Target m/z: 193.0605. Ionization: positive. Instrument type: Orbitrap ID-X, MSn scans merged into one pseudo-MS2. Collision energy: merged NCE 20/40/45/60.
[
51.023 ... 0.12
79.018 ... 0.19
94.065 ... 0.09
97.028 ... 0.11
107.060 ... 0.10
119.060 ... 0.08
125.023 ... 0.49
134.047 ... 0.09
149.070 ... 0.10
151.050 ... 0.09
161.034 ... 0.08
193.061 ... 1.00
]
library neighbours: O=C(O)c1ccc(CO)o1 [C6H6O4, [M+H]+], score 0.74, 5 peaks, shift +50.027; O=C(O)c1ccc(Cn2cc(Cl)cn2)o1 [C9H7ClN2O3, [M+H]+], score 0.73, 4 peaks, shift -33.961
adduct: [M+H]+
formula: C9H8N2O3
neutral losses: CO2 (carbon dioxide) to 149.070
groups: carboxylic acid; benzene ring; imidazole
smiles: Cn1c(=O)[nH]c2cc(C(=O)O)ccc21
